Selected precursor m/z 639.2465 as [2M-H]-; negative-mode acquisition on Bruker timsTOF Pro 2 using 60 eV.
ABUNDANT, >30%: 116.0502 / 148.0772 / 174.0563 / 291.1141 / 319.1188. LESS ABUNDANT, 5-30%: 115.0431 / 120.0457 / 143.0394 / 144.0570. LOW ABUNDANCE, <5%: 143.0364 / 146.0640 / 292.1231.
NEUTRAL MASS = 320.1273
FORMULA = C18H16N4O2
PRECURSOR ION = C36H31N8O4-
FRAGMENTS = 174.0563 C10H8NO2-, 148.0772 C9H10NO-, 146.0640 C9H8NO-, 144.0570 C8H6N3-, 143.0394 C9H5NO-, 120.0457 C7H6NO-, 116.0502 C8H6N-, 115.0431 C8H5N-
SMILES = C(=O)(c1ccc(-n2ccnn2)cc1)N1CCCc2cccc(O)c21
